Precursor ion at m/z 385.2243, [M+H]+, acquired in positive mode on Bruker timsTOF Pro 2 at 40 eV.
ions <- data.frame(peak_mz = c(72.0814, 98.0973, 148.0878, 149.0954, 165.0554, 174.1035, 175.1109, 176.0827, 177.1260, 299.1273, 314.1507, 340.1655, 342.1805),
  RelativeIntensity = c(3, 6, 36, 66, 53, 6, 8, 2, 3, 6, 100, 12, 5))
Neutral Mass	384.2161
Precursor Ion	C21H29N4O3+
Fragments	314.1507 C17H20N3O3+, 165.0554 C9H9O3+, 148.0878 C8H10N3+
Formula	C21H28N4O3
Rdbe	10
Groups	amide, methoxy, tertiary amine, aniline nitrogen, benzene ring, pyridine, piperazine
Smiles	CCN1CCN(c2cc(CNC(=O)c3ccc(OC)cc3OC)ccn2)CC1
